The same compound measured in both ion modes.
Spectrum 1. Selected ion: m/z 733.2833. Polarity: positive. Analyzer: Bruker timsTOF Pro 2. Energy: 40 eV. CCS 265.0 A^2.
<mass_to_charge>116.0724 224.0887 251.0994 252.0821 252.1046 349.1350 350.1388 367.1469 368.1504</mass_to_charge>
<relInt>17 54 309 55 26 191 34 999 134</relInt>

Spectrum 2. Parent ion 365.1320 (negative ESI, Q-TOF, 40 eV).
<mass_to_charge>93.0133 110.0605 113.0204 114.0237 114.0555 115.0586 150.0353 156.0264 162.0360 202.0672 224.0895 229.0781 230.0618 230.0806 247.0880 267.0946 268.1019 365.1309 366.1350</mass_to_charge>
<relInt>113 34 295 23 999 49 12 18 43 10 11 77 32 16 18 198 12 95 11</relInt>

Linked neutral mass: 366.1380 from 733.2833 as [2M+H]+; 366.1393 from 365.1320 as [M-H]-
Formula	C18H20F2N2O4
Fragments	from the [M-H]- precursor, 267.0946 C13H13F2N2O2-, 229.0781 C13H10FN2O-, 114.0555 C5H8NO2-, 113.0204 C6H3F2-, 93.0133 C6H2F-
Smiles	O=C(NCC1(C(=O)O)CC1)C1CCN(C(=O)c2ccc(F)cc2F)CC1
